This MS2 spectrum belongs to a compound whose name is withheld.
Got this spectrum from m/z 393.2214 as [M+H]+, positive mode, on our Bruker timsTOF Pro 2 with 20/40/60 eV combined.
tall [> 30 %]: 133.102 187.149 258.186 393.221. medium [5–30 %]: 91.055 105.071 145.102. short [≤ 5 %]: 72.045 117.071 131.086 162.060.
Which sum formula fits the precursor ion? C21H33N2O3S+
Q: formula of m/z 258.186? C17H24NO+
Neutral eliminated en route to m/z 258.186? C4H9NO2S
What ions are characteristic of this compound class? 91.055 = benzyl/tropylium
Elemental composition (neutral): C21H32N2O3S
In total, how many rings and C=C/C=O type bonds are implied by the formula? 7
What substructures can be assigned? amide, tertiary amine, benzene ring
Molecular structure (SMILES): CC(C)c1ccc(C2(C(=O)NCCN3CCS(=O)(=O)CC3)CCCC2)cc1
